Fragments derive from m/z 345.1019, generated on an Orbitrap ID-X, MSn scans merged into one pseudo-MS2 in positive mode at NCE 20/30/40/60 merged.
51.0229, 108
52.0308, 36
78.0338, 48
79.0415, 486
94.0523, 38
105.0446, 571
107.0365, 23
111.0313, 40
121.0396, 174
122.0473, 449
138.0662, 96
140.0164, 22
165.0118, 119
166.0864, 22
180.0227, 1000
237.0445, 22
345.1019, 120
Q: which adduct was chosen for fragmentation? [M+H]+
Give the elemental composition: C16H16N4O3S
Assign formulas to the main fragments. 180.0227 C7H6N3OS+; 165.0118 C7H5N2OS+; 138.0662 C6H8N3O+; 122.0473 C6H6N2O+; 121.0396 C6H5N2O+; 105.0446 C6H5N2+; 79.0415 C5H5N+; 78.0338 C5H4N+
What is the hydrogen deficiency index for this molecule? 11
Structural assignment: Cc1cccc(OCC(=O)NC(=S)NNC(=O)c2ccncc2)c1
